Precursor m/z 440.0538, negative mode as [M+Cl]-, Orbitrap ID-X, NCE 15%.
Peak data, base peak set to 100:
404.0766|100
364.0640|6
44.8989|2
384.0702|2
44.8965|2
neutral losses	ClH (hydrogen chloride) to 404.0766
formula	C20H15ClF3N3O
rdbe	13
groups	nitrile, urea, benzene ring, trifluoromethyl, aryl chloride
smiles	N#Cc1ccc(C2(C3CC3)c3cc(Cl)ccc3NC(=O)N2CC(F)(F)F)cc1
